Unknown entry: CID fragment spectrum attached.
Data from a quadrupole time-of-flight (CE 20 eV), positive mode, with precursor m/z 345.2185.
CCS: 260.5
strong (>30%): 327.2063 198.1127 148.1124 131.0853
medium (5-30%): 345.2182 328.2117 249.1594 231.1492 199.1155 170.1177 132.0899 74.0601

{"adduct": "[M+H]+", "formula": "C20H28N2O3", "smiles": "CC(O)C(NC(=O)C1CCCC1)C(=O)NCC1CCc2ccccc21", "name": "2-(cyclopentylformamido)-N-[(2,3-dihydro-1H-inden-1-yl)methyl]-3-hydroxybutanamide"}
